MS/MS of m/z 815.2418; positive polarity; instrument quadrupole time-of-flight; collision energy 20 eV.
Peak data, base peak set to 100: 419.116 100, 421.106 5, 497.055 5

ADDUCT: [2M+Na]+
FORMULA: C20H20N4O3S
